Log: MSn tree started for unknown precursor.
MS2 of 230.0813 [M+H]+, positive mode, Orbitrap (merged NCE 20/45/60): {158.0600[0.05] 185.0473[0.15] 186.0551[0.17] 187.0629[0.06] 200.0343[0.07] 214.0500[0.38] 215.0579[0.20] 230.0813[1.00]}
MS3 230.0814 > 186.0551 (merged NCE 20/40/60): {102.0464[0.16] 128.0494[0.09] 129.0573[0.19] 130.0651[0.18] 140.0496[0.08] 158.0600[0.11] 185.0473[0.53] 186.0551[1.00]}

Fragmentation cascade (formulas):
C13H12NO3+ -(C2H4O)-> C11H8NO2+
Question: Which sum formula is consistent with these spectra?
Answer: C13H11NO3
Question: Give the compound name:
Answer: Pteleine
Question: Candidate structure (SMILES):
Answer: COc1ccc2nc3occc3c(OC)c2c1
Question: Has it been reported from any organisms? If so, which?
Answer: Vepris nobilis, Melicope semecarpifolia, Drummondita calida, Melicope triphylla
